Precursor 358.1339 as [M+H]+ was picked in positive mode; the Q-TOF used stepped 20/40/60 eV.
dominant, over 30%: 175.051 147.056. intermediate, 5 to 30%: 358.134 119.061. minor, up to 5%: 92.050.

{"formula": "C17H19N5O2S", "smiles": "Cn1c(=O)[nH]c2cc(C(=O)N3CCCN(c4nccs4)CC3)ccc21"}
